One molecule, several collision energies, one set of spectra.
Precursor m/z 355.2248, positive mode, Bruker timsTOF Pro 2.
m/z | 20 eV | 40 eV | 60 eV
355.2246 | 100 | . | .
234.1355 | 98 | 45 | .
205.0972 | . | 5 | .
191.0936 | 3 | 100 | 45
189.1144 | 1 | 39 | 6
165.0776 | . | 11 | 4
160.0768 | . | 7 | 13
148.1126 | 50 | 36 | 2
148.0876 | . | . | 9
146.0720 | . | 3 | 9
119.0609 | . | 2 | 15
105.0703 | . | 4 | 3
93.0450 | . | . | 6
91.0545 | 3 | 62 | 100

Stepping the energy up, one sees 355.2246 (C19H27N6O+) lose its lead to 91.0545 (C7H7+).
1. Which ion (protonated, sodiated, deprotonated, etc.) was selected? [M+H]+
2. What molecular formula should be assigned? C19H26N6O
3. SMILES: CN(CCN1CCN(c2cncc(C(N)=O)n2)CC1)Cc1ccccc1
4. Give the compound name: 6-(4-{2-[benzyl(methyl)amino]ethyl}piperazin-1-yl)pyrazine-2-carboxamide
